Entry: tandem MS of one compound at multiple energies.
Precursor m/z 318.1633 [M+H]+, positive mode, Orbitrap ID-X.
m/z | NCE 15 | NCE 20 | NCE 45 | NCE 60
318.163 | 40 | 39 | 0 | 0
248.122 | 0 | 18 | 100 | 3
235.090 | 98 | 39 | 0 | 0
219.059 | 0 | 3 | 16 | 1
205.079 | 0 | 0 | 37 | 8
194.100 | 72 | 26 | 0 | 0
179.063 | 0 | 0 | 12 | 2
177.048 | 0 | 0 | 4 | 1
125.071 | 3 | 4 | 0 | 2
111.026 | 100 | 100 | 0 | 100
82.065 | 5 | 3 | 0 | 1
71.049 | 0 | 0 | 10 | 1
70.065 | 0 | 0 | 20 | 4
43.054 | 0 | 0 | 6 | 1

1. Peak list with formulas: 248.122 C13H18N3S+; 194.100 C11H16NS+; 111.026 C6H7S+; 70.065 C4H8N+
2. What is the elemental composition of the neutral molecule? C17H23N3OS
3. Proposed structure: CCc1cnc(OC2CCN(Cc3sccc3C)CC2)nc1
